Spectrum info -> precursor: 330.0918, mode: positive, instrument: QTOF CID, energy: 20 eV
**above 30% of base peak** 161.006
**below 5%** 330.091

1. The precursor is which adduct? [M+H]+
2. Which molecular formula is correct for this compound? C16H15N3O3S
3. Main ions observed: 161.006 C9H5OS+
4. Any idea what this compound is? (3R,5R)-1-(1-benzothiophene-3-carbonyl)-5-(3-methyl-1,2,4-oxadiazol-5-yl)pyrrolidin-3-ol
5. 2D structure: c1ccc2c(C(=O)N3CC(O)CC3c3nc(C)no3)csc2c1
